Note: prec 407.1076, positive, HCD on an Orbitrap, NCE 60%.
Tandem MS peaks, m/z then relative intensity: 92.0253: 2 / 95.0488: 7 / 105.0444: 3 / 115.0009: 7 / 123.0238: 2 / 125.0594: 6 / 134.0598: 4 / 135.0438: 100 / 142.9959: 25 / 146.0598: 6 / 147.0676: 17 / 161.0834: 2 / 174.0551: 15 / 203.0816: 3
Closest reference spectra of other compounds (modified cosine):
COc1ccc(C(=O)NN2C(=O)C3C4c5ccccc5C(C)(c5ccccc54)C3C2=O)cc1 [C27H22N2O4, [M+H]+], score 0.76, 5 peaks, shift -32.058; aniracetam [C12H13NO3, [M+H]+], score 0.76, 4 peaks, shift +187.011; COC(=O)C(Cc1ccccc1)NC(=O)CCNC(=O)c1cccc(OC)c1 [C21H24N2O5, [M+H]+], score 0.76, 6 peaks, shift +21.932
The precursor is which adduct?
[M+H]+
What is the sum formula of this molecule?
C19H19FN2O5S
Precursor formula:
C19H20FN2O5S+
Propose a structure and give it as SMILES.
COCCNc1oc(-c2ccc(OC)cc2)nc1S(=O)(=O)c1ccc(F)cc1
